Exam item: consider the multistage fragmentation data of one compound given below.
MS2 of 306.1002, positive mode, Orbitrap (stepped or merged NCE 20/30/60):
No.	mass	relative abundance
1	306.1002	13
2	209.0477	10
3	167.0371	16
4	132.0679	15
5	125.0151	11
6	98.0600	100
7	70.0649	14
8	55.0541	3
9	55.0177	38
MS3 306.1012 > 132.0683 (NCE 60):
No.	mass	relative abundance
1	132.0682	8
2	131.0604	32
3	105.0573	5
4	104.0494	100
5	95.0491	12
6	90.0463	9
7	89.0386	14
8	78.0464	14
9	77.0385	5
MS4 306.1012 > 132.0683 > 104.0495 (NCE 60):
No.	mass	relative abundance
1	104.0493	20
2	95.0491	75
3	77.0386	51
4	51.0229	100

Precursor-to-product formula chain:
C15H17ClN3O2+ -(C7H9ClNO2)-> C8H8N2+ -(CH2N)-> C7H6N+
Q: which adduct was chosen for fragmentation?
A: [M+H]+
Q: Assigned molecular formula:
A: C15H16ClN3O2
Q: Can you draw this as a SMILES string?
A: O=C1CCCC(Cc2nc(Cc3cccc(Cl)c3)no2)N1
